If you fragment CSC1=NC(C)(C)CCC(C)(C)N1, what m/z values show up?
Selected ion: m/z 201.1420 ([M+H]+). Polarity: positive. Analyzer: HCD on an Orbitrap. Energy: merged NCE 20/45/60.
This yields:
41.0385  86 <C3H5+>; 43.0289  221 <CH3N2+>; 55.0540  136 <C4H7+>; 69.0696  415 <C5H9+>; 74.0056  240 <C2H4NS+>; 91.0321  611 <C2H7N2S+>; 97.0073  32; 111.1165  37 <C8H15+>; 201.1421  999 <C10H21N2S+>
